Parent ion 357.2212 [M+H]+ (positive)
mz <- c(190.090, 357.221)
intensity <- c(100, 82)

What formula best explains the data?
C18H32N2O3S
What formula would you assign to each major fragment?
190.090 C8H16NO2S+
Structure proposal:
CCS(=O)(=O)CCN1CCCC1C(=O)N1CCCC1C1CCCC1
Compound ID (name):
2-cyclopentyl-1-[(2S)-1-[2-(ethanesulfonyl)ethyl]pyrrolidine-2-carbonyl]pyrrolidine
Which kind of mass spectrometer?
Bruker timsTOF Pro 2
CE:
20 eV
CCS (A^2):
185.6
